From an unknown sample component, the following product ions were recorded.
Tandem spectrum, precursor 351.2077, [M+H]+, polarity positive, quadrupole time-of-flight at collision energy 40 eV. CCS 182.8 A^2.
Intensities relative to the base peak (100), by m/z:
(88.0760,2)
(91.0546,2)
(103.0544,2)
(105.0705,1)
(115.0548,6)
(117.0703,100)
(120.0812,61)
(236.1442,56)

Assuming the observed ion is [M+H]+, M is 351.2077 - 1.0073 = 350.2004 Da.
With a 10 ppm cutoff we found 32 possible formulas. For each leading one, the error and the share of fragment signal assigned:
C19H27FN2O3 -0.4 ppm, 76%
C22H26N2O2 +2.8 ppm, 100%
C19H30N2O2S -6.8 ppm, 76%
C15H23FN8O +7.2 ppm, 100%
Tie-break: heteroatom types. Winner C22H26N2O2 (+2.8 ppm, RDBE 11); runner-up C15H23FN8O needs more element kinds.
Explained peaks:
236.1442 C17H18N+, loss of C5H9NO2
120.0812 C8H10N+, loss of C14H17NO2; phenylalanine immonium
117.0703 C9H9+, loss of C13H18N2O2
115.0548 C9H7+, loss of C13H20N2O2
Each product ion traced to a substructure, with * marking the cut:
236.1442 *C(Cc1ccccc1)NC1Cc2ccccc2C1
120.0812 *NC(*)Cc1ccccc1
117.0703 *C1Cc2ccccc2C1
115.0548 *C1Cc2ccccc2C1
In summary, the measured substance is O=C(C(Cc1ccccc1)NC1Cc2ccccc2C1)N1CCOCC1, of composition C22H26N2O2.
Positional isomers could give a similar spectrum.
